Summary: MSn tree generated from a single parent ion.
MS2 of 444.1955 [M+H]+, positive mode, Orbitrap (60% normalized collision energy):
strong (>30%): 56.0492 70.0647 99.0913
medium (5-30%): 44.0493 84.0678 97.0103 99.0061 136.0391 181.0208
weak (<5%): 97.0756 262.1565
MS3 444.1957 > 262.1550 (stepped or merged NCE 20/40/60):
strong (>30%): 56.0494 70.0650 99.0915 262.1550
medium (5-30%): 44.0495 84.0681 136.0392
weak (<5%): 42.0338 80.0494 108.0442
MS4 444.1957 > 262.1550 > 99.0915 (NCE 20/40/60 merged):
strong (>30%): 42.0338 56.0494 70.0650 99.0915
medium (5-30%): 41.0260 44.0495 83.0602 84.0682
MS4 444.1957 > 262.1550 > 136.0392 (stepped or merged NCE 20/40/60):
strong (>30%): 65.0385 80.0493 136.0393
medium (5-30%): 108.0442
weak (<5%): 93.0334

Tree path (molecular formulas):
C21H24F2N7O2+ -(C7H4F2N4)-> C14H20N3O2+ -(C9H9NO2)-> C5H11N2+
C21H24F2N7O2+ -(C7H4F2N4)-> C14H20N3O2+ -(C7H14N2)-> C7H6NO2+
So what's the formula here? C21H23F2N7O2. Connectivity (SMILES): CCOc1ccccc1NC(=O)N1CCN(Cc2nnnn2-c2ccc(F)c(F)c2)CC1.
